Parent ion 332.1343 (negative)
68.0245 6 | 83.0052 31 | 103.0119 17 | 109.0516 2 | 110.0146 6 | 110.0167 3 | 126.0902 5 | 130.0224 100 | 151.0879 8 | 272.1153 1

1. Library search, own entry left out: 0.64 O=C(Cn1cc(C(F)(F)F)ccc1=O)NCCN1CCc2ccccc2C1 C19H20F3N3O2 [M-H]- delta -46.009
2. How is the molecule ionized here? [M-H]-
3. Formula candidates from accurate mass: C13H18F3N5O2 (+1.0 ppm), C12H22F3NO6 (+5.0 ppm), C13H27ClF2NO2P (-6.1 ppm), C19H16FN5 (+7.8 ppm); 47 CHNOPSFCl formulas within 10 ppm
4. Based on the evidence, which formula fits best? C13H18F3N5O2
5. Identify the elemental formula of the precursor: C13H17F3N5O2-
6. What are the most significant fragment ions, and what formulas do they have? 151.0879 C8H11N2O-, 130.0224 C4H2F2N3-, 110.0146 C4HFN3-, 68.0245 C2H2N3-
7. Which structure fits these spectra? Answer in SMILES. CN1CCCCC(C(=O)NCC(n2cncn2)C(F)(F)F)C1=O
8. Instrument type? Bruker timsTOF Pro 2
9. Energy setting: 40 eV
10. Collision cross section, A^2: 167.1
